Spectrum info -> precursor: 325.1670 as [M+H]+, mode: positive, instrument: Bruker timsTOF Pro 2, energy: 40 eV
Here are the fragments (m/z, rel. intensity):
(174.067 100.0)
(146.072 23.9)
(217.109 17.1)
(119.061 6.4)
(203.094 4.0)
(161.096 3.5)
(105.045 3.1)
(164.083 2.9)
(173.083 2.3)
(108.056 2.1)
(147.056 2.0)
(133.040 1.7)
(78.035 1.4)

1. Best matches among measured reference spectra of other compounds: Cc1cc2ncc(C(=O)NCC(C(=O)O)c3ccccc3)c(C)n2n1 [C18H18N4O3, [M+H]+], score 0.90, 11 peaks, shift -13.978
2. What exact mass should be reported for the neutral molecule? 324.1586
3. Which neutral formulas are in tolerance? C16H25N2O3P (-1.7 ppm), C10H22ClFN8O (+2.5 ppm), C18H20N4O2 (+3.4 ppm), C14H26ClFN2O3 (-5.8 ppm), C11H17FN10O (+8.1 ppm); 32 CHNOPSFCl formulas within 10 ppm
4. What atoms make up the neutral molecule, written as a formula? C18H20N4O2
5. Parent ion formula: C18H21N4O2+
6. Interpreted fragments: 217.109 C11H13N4O+, 203.094 C10H11N4O+, 174.067 C9H8N3O+, 146.072 C8H8N3+
7. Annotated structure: Cc1cccc(OCCNC(=O)c2cnc3cc(C)nn3c2C)c1
